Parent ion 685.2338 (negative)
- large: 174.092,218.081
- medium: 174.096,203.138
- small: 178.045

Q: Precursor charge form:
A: [2M-H]-
Q: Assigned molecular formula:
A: C19H18FNO4
Q: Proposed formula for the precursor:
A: C38H35F2N2O8-
Q: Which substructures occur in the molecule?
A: carboxylic acid, amide, benzene ring, aryl fluoride
Q: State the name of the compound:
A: 2-[3-(6-fluoro-2,3,4,5-tetrahydro-1,4-benzoxazepin-4-yl)-3-oxopropyl]benzoic acid
Q: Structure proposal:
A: O=C(O)c1ccccc1CCC(=O)N1CCOc2cccc(F)c2C1
Q: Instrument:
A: Bruker timsTOF Pro 2
Q: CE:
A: 60 eV
Q: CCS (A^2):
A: 261.8
